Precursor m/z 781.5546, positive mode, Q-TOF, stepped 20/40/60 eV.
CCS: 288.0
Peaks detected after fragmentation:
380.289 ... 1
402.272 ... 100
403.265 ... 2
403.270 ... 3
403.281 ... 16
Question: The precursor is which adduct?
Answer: [2M+Na]+
Question: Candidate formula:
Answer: C21H37N3O3
